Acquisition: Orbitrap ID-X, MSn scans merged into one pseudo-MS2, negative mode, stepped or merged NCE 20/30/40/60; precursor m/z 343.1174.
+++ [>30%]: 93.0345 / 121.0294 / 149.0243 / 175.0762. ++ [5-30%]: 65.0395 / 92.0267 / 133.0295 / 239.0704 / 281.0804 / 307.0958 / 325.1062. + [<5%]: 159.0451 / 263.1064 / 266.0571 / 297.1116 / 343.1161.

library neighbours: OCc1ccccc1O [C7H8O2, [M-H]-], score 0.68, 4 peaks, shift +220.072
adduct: [M-H]-
formula: C19H20O6
precursor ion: C19H19O6-
fragments: 281.0804 C17H13O4-, 175.0762 C11H11O2-, 149.0243 C8H5O3-, 121.0294 C7H5O2-, 93.0345 C6H5O-
class: Tetralins
name: Elmycin A
smiles: CC1CC(=O)C2=C(C1)CC(O)C1(O)C2C(=O)c2cccc(O)c2C1O
